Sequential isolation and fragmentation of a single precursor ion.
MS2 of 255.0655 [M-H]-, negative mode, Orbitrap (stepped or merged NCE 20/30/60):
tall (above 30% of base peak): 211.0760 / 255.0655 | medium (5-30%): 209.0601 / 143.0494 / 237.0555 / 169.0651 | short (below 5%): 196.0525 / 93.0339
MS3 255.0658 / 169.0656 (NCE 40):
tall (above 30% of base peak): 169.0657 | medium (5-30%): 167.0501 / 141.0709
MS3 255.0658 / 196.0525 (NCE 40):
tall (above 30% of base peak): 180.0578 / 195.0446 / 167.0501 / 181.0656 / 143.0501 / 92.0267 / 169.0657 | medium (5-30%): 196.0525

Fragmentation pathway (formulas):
C15H11O4-, minus C2H3O2 gives C13H8O2-
FORMULA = C15H12O4
NAME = Hydrangenol
SMILES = c12cccc(O)c1C(=O)OC(c1ccc(O)cc1)C2
MAIN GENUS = Hydrangea
